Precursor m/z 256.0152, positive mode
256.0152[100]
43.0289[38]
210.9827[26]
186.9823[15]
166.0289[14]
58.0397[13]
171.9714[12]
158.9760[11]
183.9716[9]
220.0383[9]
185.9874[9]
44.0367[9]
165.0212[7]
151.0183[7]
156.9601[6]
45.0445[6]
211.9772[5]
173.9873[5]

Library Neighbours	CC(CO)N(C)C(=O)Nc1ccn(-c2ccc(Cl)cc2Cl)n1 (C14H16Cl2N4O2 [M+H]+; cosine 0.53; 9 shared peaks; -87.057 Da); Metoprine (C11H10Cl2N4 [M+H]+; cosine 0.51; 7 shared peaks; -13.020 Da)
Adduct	[M+H]+
Candidate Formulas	C9H7Cl2N5 (+0.3 ppm), C6H10ClN3O4S (-0.5 ppm), C9H6ClF4NO (+2.0 ppm); 14 CHNOPSFCl formulas within 5 ppm
Formula	C9H7Cl2N5
Class	Benzenoids > Benzene and substituted derivatives > Halobenzenes
Smiles	Nc1nnc(-c2cccc(Cl)c2Cl)c(N)n1
Name	lamotrigine
Instrument	Orbitrap ID-X
Collision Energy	NCE 45
